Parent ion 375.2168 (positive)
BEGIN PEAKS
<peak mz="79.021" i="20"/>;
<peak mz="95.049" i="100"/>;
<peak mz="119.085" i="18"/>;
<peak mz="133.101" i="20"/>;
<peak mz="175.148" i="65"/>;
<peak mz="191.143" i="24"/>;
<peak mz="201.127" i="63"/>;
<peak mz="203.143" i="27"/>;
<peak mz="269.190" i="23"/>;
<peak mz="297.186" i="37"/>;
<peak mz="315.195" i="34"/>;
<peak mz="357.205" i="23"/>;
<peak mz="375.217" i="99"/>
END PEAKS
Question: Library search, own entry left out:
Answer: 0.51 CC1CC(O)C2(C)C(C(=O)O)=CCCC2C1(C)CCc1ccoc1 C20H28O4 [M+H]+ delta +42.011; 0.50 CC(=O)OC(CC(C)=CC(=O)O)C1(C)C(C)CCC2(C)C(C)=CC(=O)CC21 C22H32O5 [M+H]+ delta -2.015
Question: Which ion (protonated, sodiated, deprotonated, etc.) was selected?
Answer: [M+H-2H2O]+
Question: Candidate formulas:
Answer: C22H34O7 (+0.5 ppm), C16H35N4O6P (+3.0 ppm), C15H32ClFN8O2 (-3.5 ppm); 37 CHNOPSFCl formulas within 5 ppm
Question: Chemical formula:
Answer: C22H34O7
Question: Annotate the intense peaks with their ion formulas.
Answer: 297.186 C20H25O2+; 201.127 C14H17O+; 95.049 C6H7O+
Question: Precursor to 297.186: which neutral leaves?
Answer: C2H6O3
Question: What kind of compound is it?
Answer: Lipids and lipid-like molecules > Prenol lipids
Question: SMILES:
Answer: C1(C)(C=C)CC(=O)C2(O)C(C)(O1)C(O)C(OC(C)=O)C1C(C)(C)CCC(O)C12C
Question: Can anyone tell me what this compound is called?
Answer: Isoforskolin
Question: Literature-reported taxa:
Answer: Excoecaria cochinchinensis
Question: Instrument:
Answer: Orbitrap ID-X
Question: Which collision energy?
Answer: 20% (normalized)
